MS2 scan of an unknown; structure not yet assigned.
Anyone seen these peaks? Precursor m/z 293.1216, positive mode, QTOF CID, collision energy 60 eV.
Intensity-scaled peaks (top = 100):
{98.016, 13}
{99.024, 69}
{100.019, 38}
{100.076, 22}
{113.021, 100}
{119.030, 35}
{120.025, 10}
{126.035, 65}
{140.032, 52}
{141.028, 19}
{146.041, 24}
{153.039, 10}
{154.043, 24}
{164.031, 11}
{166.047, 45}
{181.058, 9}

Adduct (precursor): [M+H]+. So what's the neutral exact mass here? 292.1136. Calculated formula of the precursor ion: C14H15F2N4O+. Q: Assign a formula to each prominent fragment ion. 113.021 C6H3F2+, 100.076 C5H10NO+. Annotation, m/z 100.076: C5H10NO+. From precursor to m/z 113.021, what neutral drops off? C8H12N4O. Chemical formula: C14H14F2N4O. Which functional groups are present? lactam; benzene ring; aryl fluoride. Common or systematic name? 1-{[1-(2,3-difluorophenyl)-1H-1,2,3-triazol-4-yl]methyl}piperidin-2-one. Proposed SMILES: O=C1CCCCN1Cc1cn(-c2cccc(F)c2F)nn1.
